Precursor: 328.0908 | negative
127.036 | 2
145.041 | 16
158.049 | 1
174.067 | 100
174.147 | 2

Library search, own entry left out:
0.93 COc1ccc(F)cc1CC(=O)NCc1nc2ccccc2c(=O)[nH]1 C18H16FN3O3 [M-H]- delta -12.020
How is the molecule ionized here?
[M-H]-
Monoisotopic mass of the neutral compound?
329.0976
Possible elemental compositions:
C8H15F3N7O2P (+1.2 ppm), C17H13F2N3O2 (+1.5 ppm), C11H24ClN3O2S2 (-5.4 ppm); 61 CHNOPSFCl formulas within 10 ppm
Assigned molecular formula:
C17H13F2N3O2
Identify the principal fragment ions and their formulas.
174.067 C9H8N3O-; 145.041 C8H5N2O-
Any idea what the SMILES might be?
c1cccc2c(=O)[nH]c(CNC(=O)Cc3ccc(F)c(F)c3)nc12
Annotated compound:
2-(3,4-difluorophenyl)-N-[(4-oxo-3,4-dihydroquinazolin-2-yl)methyl]acetamide
MS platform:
Bruker timsTOF Pro 2
CE:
40 eV
Collision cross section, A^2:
177.3
